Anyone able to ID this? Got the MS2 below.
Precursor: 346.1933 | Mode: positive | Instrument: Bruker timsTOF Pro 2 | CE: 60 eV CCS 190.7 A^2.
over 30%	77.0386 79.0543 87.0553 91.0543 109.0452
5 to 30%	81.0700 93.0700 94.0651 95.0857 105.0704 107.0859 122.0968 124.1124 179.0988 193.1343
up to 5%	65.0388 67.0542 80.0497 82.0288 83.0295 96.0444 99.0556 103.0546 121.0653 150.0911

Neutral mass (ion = [M+H]+): 346.1933 - 1.0073 = 345.1860 Da.
For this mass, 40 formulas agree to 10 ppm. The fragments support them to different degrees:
C12H24FN9S +0.2 ppm, 100%
C19H24FN3O2 +2.2 ppm, 100%
C14H22F3N7 -8.3 ppm, 100%
Both C19H24FN3O2 and C14H22F3N7 annotate the same product ions, yet the formula is C19H24FN3O2 (+2.2 ppm, RDBE 9).
Sub-formulas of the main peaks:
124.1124 C8H14N+, loss of C11H11FN2O2
109.0452 C7H6F+, loss of C12H19N3O2; fluorobenzyl
107.0859 C8H11+, loss of C11H14FN3O2
105.0704 C8H9+, loss of C11H16FN3O2
93.0700 C7H9+, loss of C12H16FN3O2
91.0543 C7H7+, loss of C12H18FN3O2; benzyl/tropylium
87.0553 C3H7N2O+, loss of C16H18FNO
79.0543 C6H7+, loss of C13H18FN3O2
77.0386 C6H5+, loss of C13H20FN3O2; phenyl
Fragment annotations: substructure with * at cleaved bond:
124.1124 *N1CC2CC=CCC2C1
109.0452 *Cc1cccc(F)c1
107.0859 *CC1CC=CCC1C*
105.0704 *CC1CC=CCC1C*
Our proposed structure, O=C(Cc1cccc(F)c1)NCCNC(=O)N1CC2CC=CCC2C1, matches the formula C19H24FN3O2.
